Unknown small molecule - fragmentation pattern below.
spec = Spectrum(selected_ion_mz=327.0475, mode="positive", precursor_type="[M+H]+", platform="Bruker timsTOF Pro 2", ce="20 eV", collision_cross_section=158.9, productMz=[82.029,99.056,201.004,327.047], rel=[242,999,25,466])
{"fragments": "99.056 C4H7N2O+; 82.029 C4H4NO+", "formula": "C13H14N2O4S2", "groups": "amide; sulfone; thioether; benzene ring", "smiles": "Cc1cc(NC(=O)CSc2ccc(S(C)(=O)=O)cc2)on1"}
